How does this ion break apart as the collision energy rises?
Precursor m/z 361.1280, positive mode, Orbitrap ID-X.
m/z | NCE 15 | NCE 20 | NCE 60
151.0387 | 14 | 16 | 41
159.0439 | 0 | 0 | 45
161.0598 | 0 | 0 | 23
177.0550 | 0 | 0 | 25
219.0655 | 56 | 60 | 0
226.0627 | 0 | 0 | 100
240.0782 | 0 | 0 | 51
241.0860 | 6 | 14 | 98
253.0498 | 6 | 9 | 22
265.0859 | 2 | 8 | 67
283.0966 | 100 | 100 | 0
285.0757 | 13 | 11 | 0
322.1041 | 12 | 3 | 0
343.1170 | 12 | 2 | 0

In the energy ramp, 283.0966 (C17H15O4+) starts as the base peak and 226.0627 (C14H10O3+) ends as it.
Adduct: [M+H]+
Fragments: 343.1170 C19H19O6+; 322.1041 C16H18O7+; 285.0757 C16H13O5+; 283.0966 C17H15O4+; 265.0859 C17H13O3+; 253.0498 C15H9O4+; 241.0860 C15H13O3+; 240.0782 C15H12O3+
Formula: C19H20O7
Class: Organoheterocyclic compounds / Benzofurans
Smiles: COC(=O)C1C(CC(C)=O)C=CC(O)C12Oc1cc(C)cc(O)c1C2=O
